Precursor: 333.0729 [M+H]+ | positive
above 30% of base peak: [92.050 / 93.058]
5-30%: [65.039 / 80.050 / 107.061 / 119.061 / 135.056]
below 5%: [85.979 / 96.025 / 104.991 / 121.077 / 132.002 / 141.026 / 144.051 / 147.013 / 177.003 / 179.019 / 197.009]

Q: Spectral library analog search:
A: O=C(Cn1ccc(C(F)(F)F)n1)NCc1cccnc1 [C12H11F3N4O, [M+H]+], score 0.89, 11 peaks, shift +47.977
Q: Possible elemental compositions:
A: C13H12ClF3N4O (+1.4 ppm), C13H20ClF3S2 (+2.8 ppm), C16H11ClF2N4 (+4.8 ppm), C20H12O5 (-8.6 ppm); 96 CHNOPSFCl formulas within 10 ppm
Q: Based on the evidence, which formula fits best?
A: C13H12ClF3N4O
Q: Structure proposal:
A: Cc1c(Cl)c(C(F)(F)F)nn1CC(=O)NCc1cccnc1
Q: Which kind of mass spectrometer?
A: Bruker timsTOF Pro 2
Q: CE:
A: 60 eV
Q: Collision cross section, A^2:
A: 166.9
